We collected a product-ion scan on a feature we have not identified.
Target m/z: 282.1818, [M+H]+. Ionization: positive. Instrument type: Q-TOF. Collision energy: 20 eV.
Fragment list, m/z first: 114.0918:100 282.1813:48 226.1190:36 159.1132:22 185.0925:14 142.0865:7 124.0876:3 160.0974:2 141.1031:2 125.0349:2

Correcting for [M+H]+, the parent compound comes out at 282.1818 - 1.0073 = 281.1745 Da.
Searched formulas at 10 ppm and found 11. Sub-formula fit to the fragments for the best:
C14H23N3O3 +2.1 ppm, 100%
C9H24ClN7O +5.1 ppm, 81%
C8H24N7O2P +5.7 ppm, 88%
Fragment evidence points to C14H23N3O3; deviation +2.1 ppm, 5 rings plus double bonds.
Annotated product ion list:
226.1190 C10H16N3O3+, loss of butene (C4H8)
159.1132 C7H15N2O2+, loss of C7H9NO
142.0865 C7H12NO2+, loss of C7H12N2O
124.0876 C6H10N3+, loss of C8H14O3
114.0918 C6H12NO+, loss of C8H12N2O2
Record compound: N-(3-tert-butyl-1,2-oxazol-5-yl)-2-(3-methylmorpholin-4-yl)acetamide [C14H23N3O3] CC1COCCN1CC(=O)Nc1cc(C(C)(C)C)no1
